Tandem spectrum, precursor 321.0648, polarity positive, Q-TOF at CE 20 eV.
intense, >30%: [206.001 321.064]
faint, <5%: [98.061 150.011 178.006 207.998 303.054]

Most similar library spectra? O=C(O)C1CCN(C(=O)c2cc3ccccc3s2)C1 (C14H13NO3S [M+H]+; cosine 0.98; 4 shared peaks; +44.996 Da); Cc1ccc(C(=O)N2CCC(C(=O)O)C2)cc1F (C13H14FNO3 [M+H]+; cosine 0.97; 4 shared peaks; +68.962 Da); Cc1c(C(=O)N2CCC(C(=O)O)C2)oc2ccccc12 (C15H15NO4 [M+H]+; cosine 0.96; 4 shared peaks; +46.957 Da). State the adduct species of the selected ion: [M+H]+. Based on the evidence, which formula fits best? C15H13ClN2O4. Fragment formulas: 206.001 C10H5ClNO2+. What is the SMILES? O=C(O)C1CCN(C(=O)c2ncoc2-c2ccccc2Cl)C1.
